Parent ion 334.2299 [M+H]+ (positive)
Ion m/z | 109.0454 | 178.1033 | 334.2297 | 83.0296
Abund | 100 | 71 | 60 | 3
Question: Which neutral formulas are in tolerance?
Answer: C18H33ClFNO (-2.5 ppm), C19H28FN3O (+2.9 ppm), C14H28F5N3 (+6.9 ppm); 14 CHNOPSFCl formulas within 10 ppm
Question: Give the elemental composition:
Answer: C19H28FN3O
Question: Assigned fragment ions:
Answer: 178.1033 C11H13FN+, 109.0454 C7H6F+
Question: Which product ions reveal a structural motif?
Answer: 109.0454 = fluorobenzyl
Question: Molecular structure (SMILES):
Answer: c1cc(F)ccc1CN1CCCC1C(=O)N1CCCC(C(C)N)C1
Question: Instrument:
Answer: Bruker timsTOF Pro 2
Question: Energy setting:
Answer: 20/40/60 eV combined
Question: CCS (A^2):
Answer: 177.6
